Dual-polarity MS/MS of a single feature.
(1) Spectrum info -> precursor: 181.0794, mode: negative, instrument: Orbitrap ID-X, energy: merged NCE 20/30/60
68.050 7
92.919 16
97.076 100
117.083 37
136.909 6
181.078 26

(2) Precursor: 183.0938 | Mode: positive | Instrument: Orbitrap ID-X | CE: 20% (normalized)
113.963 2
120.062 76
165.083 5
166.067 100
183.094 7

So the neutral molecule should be 182.0867 from 181.0794 as [M-H]-, 182.0865 from 183.0938 as [M+H]+.
{"formula": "C6H12F2N2O2", "fragments": "from the [M-H]- precursor, 117.083 C5H10FN2-; 97.076 C5H9N2-; 68.050 C4H6N-", "class": "Carboxylic acids and derivatives / Amino acids, peptides, and analogues", "smiles": "NCCCC(N)(C(=O)O)C(F)F", "name": "Eflornithine"}
